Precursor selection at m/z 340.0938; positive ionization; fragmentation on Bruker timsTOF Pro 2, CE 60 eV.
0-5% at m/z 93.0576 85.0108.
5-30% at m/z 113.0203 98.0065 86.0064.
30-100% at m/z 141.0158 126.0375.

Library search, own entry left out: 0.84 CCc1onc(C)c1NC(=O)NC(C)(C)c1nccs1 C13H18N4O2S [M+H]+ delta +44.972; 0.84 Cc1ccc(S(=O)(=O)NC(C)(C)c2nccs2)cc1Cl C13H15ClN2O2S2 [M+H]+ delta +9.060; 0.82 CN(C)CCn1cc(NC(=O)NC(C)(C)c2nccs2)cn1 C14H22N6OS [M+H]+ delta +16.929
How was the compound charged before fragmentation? [M+H]+
Monoisotopic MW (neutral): 339.0853
Candidate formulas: C17H19ClFNOS (+1.6 ppm), C15H15F2N3O2S (+3.6 ppm), C12H11F2N7O3 (-7.7 ppm), C20H15F2NS (-8.3 ppm), C14H23ClFNOS2 (-8.4 ppm); 85 CHNOPSFCl formulas within 10 ppm
What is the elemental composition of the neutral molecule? C15H15F2N3O2S
What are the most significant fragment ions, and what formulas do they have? 126.0375 C6H8NS+, 113.0203 C6H3F2+, 86.0064 C3H4NS+
Key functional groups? amide; benzene ring; thiazole; aryl fluoride
Structure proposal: CC(C)(NC(=O)CNC(=O)c1ccc(F)c(F)c1)c1nccs1
